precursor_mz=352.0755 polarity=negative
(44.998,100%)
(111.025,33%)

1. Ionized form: [M+HCOO]-
2. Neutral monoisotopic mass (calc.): 307.0775
3. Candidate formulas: C16H15ClFNO2 (-0.8 ppm), C11H12F3N3O4 (-2.3 ppm), C8H12F2N7O2P (+4.8 ppm); 25 CHNOPSFCl formulas within 5 ppm
4. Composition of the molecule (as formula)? C16H15ClFNO2
5. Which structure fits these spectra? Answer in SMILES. c1cc(OCCNC(=O)Cc2ccc(Cl)cc2)ccc1F
6. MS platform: Orbitrap ID-X
7. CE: NCE 60%
